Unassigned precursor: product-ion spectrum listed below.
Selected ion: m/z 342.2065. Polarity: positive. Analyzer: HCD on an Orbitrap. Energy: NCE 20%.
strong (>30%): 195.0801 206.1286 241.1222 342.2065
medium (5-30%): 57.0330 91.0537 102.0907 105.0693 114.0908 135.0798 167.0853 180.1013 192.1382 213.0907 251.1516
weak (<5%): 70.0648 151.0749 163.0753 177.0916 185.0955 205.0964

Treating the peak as [M+H]+ leaves a neutral of 342.2065 - 1.0073 = 341.1992 Da.
Q: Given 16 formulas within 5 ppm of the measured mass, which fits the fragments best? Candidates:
C21H27NO3 +0.4 ppm, 90%
C14H27N7OS -1.6 ppm, 77%
C16H28ClN5O +2.9 ppm, 78%
C15H28N5O2P +3.4 ppm, 73%
C14H24FN7O2 +4.9 ppm, 73%
Formula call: C21H27NO3 | +0.4 ppm | RDBE 9
Working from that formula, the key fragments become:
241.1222 C16H17O2+, loss of C5H11NO
213.0907 C14H13O2+, loss of C7H15NO
195.0801 C14H11O+, loss of C7H17NO2
167.0853 C13H11+, loss of C8H17NO3
91.0537 C7H7+, loss of C14H21NO3; benzyl/tropylium
Fragment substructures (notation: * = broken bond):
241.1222 *Cc1cccc(OCC)c1OCc1ccccc1
195.0801 *Cc1cccc(*)c1OCc1ccccc1
91.0537 *Cc1ccccc1
So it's CCOc1cccc(CNCC2CCCO2)c1OCc1ccccc1, which fits C21H27NO3.
Spatial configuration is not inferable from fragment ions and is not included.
